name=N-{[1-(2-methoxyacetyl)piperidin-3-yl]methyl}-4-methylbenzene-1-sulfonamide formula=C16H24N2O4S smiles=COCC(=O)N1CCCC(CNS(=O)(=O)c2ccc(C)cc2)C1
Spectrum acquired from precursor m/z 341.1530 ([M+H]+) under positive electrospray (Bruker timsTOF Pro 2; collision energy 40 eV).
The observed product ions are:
> 91.0545	100 <C7H7+>
> 155.0167	37 <C7H7O2S+>
> 96.0812	23 <C6H10N+>
> 139.0216	20 <C7H7OS+>
> 110.0967	20 <C7H12N+>
> 281.1323	15 <C14H21N2O2S+>
> 84.0810	11 <C5H10N+>
> 98.0970	11 <C6H12N+>
Collision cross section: 177.2
